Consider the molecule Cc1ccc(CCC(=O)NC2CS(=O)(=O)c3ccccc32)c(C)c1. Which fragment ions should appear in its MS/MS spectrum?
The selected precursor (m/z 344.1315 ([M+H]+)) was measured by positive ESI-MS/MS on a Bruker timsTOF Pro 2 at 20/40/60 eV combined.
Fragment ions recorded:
119.0862	100
161.0970	32
133.1019	13
184.0435	12
91.0547	8
167.0168	5
103.0549	5
117.0703	3
105.0700	2
